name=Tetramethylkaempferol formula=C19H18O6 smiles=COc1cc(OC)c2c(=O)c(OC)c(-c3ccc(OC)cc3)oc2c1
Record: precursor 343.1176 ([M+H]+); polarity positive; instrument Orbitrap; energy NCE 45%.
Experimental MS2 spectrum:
239.070	3
254.094	8 <C16H14O3+>
282.089	100 <C17H14O4+>
285.076	3 <C16H13O5+>
297.076	7 <C17H13O5+>
298.084	3 <C17H14O5+>
299.092	9 <C17H15O5+>
309.076	9 <C18H13O5+>
310.084	22 <C18H14O5+>
327.086	21 <C18H15O6+>
328.094	9 <C18H16O6+>
343.117	15 <C19H19O6+>
